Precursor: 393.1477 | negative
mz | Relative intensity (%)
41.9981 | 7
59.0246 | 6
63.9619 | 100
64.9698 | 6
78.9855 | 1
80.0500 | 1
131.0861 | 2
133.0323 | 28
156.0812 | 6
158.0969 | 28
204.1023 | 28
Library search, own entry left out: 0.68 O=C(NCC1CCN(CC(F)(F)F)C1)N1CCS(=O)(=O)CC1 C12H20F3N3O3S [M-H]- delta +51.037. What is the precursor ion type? [M-H]-. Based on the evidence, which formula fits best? C19H26N2O5S. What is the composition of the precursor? C19H25N2O5S-. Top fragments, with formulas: 204.1023 C12H14NO2-, 133.0323 C5H9O2S-, 63.9619 O2S-. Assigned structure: O=C(O)c1ccccc1C1CCN(C(=O)NCC2CCCCS2(=O)=O)CC1. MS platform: Orbitrap ID-X. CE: NCE 60%.
